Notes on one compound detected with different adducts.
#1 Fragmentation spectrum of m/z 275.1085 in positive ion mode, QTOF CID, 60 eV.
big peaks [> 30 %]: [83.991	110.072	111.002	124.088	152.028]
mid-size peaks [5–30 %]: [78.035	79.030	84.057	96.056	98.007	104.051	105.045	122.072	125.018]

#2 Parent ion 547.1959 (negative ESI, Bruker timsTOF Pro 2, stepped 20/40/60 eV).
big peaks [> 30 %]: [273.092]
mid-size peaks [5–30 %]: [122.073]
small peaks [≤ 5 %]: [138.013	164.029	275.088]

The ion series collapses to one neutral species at 274.1012 from 275.1085 as [M+H]+; 274.1016 from 547.1959 as [2M-H]-.
Q: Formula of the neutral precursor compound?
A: C12H14N6S
Q: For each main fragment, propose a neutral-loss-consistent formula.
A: from the [2M-H]- precursor, 273.092 C12H13N6S-, 138.013 C5H4N3S-, 122.073 C6H8N3-
Q: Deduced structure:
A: Cc1nc(C2CCN(c3snc(C)c3C#N)C2)n[nH]1
